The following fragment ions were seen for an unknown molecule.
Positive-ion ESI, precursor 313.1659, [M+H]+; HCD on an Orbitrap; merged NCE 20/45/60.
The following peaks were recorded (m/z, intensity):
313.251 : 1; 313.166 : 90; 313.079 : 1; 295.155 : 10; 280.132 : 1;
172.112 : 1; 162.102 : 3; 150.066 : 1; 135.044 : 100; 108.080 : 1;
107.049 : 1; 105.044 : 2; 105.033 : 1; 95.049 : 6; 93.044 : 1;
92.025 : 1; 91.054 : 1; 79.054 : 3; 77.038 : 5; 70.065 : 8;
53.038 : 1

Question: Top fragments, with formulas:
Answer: 295.155 C17H19N4O+; 135.044 C8H7O2+; 95.049 C6H7O+; 79.054 C6H7+; 77.038 C6H5+; 70.065 C4H8N+
Question: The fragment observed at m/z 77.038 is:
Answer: C6H5+
Question: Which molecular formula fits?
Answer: C17H20N4O2
Question: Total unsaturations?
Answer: 10
Question: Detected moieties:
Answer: amide, methoxy, benzene ring, pyrrolidine, pyrimidine
Question: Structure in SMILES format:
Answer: O(C)c1ccccc1C(=O)NCc1nccc(N2CCCC2)n1
